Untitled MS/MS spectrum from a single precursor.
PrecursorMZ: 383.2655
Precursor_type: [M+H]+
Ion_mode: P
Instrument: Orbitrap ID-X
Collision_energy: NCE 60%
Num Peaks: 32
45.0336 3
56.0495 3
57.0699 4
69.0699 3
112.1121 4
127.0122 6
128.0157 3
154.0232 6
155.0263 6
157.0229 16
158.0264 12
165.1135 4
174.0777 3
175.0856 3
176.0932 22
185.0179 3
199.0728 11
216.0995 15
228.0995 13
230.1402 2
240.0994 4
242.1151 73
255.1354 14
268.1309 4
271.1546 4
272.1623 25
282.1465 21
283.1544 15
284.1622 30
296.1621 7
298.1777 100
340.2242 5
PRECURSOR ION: C20H31N8+
FRAGMENTS: 298.1777 C15H20N7+, 284.1622 C14H18N7+, 272.1623 C13H18N7+, 242.1151 C11H12N7+, 176.0932 C8H10N5+
FORMULA: C20H30N8
SMILES: CC(C)C1CN(c2nc(Nc3cc(C(C)(C)C)[nH]n3)c3cc[nH]c3n2)CCN1
NAME: spastazoline
